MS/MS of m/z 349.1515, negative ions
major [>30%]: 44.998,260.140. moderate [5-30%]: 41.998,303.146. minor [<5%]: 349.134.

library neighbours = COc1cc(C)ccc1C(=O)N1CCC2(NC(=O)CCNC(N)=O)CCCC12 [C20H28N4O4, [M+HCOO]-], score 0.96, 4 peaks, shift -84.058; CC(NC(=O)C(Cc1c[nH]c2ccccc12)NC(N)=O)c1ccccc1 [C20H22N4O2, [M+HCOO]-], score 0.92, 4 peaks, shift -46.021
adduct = [M+HCOO]-
neutral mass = 304.1535
formula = C15H20N4O3
groups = amide; lactam; urea; benzene ring
smiles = O=C1C(NC(=O)C(C)NC(N)=O)CCN1c1ccc(C)cc1
instrument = Orbitrap ID-X
collision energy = NCE 20%
